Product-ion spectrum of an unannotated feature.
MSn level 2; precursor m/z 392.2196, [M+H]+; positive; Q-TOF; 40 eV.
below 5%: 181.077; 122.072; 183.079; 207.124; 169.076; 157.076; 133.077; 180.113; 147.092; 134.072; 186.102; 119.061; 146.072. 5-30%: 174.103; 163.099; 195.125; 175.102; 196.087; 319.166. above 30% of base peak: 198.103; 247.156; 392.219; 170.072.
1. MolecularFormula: C21H25N7O
2. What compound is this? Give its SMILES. n1ccc2ccncc2c1NC1CCN(c2nc(C(=O)N(C)C)nc(C)c2C)C1
